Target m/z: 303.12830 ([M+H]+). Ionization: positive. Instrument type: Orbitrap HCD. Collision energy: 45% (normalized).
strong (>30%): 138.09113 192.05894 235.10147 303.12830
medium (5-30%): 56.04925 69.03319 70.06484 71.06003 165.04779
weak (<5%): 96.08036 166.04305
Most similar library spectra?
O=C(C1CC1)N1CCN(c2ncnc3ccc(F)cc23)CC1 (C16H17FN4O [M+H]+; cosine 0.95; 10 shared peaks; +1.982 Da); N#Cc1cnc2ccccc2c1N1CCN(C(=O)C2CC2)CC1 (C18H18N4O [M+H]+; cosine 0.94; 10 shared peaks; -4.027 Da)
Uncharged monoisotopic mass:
302.1201
Formula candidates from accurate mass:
C11H21ClF2N2O3 (+0.5 ppm), C9H17F3N4O4 (+2.8 ppm), C15H18N4OS (+3.0 ppm), C20H15FN2 (-3.0 ppm), C9H20F2N4O3S (-4.6 ppm); 20 CHNOPSFCl formulas within 5 ppm
Give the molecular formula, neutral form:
C15H18N4OS
Propose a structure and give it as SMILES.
n1cnc2c(C)csc2c1N1CCN(C(=O)C2CC2)CC1
